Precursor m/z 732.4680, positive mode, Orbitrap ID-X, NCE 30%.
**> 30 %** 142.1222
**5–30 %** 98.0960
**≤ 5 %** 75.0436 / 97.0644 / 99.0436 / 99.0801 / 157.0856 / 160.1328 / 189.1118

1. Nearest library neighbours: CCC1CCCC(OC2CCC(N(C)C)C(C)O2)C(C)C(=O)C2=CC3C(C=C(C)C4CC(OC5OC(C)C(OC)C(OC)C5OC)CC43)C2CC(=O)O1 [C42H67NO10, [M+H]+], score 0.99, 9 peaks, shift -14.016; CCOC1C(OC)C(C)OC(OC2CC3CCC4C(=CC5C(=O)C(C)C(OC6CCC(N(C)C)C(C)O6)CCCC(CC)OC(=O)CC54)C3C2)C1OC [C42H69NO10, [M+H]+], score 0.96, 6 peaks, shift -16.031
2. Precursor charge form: [M+H]+
3. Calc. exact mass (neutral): 731.4608
4. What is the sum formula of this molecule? C41H65NO10
5. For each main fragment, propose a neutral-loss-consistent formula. 189.1118 C9H17O4+, 142.1222 C8H16NO+, 98.0960 C6H12N+
6. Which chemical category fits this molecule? Organooxygen compounds
7. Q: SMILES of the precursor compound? CCC1CCCC(OC2CCC(N(C)C)C(C)O2)C(C)C(=O)C2=CC3C(C=CC4CC(OC5OC(C)C(OC)C(OC)C5OC)CC43)C2CC(=O)O1
8. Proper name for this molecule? Spinosyn A
